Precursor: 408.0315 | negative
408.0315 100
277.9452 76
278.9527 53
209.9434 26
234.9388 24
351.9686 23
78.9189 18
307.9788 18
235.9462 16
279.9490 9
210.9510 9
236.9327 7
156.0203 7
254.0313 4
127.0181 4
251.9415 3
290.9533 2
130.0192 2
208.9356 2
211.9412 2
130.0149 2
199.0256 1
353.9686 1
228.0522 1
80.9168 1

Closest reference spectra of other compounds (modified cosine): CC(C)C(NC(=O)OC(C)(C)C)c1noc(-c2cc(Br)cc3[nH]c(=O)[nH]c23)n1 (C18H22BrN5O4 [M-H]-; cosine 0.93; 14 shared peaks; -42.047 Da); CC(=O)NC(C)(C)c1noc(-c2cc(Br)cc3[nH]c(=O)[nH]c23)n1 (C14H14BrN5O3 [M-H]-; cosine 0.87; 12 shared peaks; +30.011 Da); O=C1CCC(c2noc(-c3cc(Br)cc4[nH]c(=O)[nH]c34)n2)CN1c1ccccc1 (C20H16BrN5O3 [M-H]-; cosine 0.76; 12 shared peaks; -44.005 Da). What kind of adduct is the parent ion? [M-H]-. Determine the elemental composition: C15H16BrN5O4. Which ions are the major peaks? 351.9686 C11H7BrN5O4-; 307.9788 C10H7BrN5O2-; 278.9527 C9H4BrN4O2-; 210.9510 C7H4BrN2O-; 78.9189 Br-. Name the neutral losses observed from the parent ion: C4H8 (butene) to 351.9686, C5H8O2 (a Boc group, as isobutene + CO2) to 307.9788. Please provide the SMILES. O=C(NCc1noc(-c2cc(Br)cc3[nH]c(=O)[nH]c23)n1)OC(C)(C)C. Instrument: Bruker timsTOF Pro 2. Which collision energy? stepped 20/40/60 eV. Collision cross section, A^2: 191.8.
